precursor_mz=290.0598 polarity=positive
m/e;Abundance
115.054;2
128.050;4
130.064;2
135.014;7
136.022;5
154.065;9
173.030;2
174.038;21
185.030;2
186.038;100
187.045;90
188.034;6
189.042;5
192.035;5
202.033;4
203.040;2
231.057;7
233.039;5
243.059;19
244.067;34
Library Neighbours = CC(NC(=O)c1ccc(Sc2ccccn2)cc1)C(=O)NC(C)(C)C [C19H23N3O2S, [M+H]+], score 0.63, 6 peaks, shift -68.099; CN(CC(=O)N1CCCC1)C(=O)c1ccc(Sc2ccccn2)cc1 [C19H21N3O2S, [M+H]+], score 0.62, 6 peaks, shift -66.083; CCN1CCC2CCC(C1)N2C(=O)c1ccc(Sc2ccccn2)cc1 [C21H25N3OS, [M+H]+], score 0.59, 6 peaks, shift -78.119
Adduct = [M+H]+
Neutral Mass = 289.0521
Candidate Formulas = C11H5F2N7O (+0.6 ppm), C21H7NO (-0.8 ppm), C13H11N3O3S (+1.4 ppm), C13H11F4NS (-8.0 ppm); 50 CHNOPSFCl formulas within 10 ppm
Formula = C13H11N3O3S
Precursor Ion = C13H12N3O3S+
Fragments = 244.067 C13H12N2OS+, 243.059 C13H11N2OS+, 233.039 C11H9N2O2S+, 231.057 C12H11N2OS+, 187.045 C11H9NS+, 186.038 C11H8NS+
Rdbe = 10
Smiles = CNC(=O)c1cnc(C=Cc2ccc([N+](=O)[O-])cc2)s1
Name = N-methyl-2-[2-(4-nitrophenyl)ethenyl]-1,3-thiazole-5-carboxamide
Instrument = Bruker timsTOF Pro 2
Collision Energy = 40 eV
Ccs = 172.4
